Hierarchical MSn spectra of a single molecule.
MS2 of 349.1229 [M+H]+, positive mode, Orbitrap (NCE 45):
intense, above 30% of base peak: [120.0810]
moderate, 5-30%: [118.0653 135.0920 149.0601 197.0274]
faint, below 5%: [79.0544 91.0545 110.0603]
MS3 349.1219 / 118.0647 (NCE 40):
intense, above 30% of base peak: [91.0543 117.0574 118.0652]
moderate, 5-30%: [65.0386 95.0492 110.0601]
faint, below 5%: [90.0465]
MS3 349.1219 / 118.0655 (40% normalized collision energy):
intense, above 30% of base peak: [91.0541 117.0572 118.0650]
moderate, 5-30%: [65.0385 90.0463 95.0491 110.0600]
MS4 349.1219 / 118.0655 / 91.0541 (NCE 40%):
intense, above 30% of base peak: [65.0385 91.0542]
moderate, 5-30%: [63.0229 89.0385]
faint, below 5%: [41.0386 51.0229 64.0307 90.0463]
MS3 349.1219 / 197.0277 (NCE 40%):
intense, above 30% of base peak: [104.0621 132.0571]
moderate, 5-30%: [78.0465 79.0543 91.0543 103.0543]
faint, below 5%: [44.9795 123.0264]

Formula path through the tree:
C17H21N2O4S+, minus C9H13NO4S gives C8H8N+, minus CHN gives C7H7+
C17H21N2O4S+, minus C8H12N2O gives C9H9O3S+
FORMULA: C17H20N2O4S
SMILES: CCc1cccnc1CNS(=O)(=O)c1cc(C(=O)O)cc(C)c1C
NAME: 3-{[(3-ethylpyridin-2-yl)methyl]sulfamoyl}-4,5-dimethylbenzoic acid
